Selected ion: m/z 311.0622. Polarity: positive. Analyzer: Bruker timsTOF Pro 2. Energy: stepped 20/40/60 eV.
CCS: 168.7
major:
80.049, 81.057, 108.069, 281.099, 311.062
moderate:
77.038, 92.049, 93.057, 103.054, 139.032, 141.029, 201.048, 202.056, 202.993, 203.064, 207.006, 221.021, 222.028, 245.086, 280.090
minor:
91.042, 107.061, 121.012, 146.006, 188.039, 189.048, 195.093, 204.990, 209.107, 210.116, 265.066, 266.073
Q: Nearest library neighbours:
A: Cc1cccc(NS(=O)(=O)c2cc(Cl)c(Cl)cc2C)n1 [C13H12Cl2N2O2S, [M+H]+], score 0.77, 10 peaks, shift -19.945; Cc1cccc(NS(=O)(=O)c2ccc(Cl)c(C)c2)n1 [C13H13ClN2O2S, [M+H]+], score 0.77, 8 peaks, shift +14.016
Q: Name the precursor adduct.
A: [M+H]+
Q: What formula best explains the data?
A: C14H15ClN2O2S
Q: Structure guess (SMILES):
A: Cc1cccc(NS(=O)(=O)c2cc(C)c(Cl)cc2C)n1
Q: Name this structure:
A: 4-chloro-2,5-dimethyl-N-(6-methylpyridin-2-yl)benzene-1-sulfonamide
